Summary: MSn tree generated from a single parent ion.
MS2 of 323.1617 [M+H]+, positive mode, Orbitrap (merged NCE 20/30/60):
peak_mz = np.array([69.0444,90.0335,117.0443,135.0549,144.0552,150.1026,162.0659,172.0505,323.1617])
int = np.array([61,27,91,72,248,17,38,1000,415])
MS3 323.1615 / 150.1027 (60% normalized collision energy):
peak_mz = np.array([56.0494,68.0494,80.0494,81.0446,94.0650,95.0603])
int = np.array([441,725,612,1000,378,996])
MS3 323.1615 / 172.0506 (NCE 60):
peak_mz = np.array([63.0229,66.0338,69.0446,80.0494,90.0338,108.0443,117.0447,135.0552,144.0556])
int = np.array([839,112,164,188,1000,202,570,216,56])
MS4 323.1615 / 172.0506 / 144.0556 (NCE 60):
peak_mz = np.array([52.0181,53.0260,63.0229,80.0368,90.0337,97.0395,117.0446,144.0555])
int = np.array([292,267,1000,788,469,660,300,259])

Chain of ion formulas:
C17H19N6O+, minus C9H7N3O gives C8H12N3+
C17H19N6O+, minus C8H13N3 gives C9H6N3O+, minus CO gives C8H6N3+
{"formula": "C17H18N6O", "smiles": "O=C(c1ccc(-n2cccn2)nc1)N1CCCC(c2ccn[nH]2)C1"}
